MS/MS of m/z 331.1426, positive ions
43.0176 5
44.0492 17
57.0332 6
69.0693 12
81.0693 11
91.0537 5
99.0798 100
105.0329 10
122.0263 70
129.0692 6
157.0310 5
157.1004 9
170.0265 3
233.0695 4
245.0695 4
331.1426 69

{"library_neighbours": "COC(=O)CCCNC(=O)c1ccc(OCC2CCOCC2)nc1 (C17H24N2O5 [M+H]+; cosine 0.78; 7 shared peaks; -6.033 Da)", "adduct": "[M+H]+", "candidate_formulas": "C16H19ClN6 (-2.0 ppm), C13H22N4O4S (-2.6 ppm), C9H15F5N8 (+4.1 ppm), C11H21F3N4O2S (+4.8 ppm); 30 CHNOPSFCl formulas within 5 ppm", "formula": "C13H22N4O4S", "fragments": "122.0263 C3H8NO2S+; 99.0798 C6H11O+; 81.0693 C6H9+; 69.0693 C5H9+; 44.0492 C2H6N+", "groups": "amide; sulfonamide; pyrazole", "smiles": "CN(CC(=O)Nc1cnn(CC2CCOCC2)c1)S(C)(=O)=O", "instrument": "Orbitrap ID-X", "collision_energy": "NCE 30"}
